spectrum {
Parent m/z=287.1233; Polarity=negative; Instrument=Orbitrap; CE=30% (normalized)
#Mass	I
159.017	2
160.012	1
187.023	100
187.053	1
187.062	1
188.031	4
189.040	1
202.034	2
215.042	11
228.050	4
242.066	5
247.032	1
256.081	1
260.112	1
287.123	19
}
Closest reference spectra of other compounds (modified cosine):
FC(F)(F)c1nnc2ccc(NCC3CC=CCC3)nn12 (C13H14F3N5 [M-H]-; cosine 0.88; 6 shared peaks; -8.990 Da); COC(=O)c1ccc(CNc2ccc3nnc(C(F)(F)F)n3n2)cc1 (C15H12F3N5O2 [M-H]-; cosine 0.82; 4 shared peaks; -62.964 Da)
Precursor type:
[M-H]-
What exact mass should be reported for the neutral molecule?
288.1310
Q: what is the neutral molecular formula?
C11H15F3N6
Structure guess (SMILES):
CCN(C)CCNc1ccc2nnc(C(F)(F)F)n2n1
